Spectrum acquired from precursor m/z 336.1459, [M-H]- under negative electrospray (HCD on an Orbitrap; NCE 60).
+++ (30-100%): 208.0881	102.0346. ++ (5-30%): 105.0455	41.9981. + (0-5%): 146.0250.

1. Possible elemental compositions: C18H19N5O2 (-2.1 ppm), C11H24N5O5P (+5.0 ppm), C12H25Cl2N7 (-5.0 ppm); 20 CHNOPSFCl formulas within 5 ppm
2. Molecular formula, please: C18H19N5O2
3. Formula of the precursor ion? C18H18N5O2-
4. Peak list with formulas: 208.0881 C13H10N3-, 102.0346 C7H4N-, 41.9981 CNO-
5. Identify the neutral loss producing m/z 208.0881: C5H8N2O2
6. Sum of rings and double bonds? 12
7. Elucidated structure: C(CC(=O)Nc1ccc(-n2ncc3ccccc32)cc1)NC(=O)NC
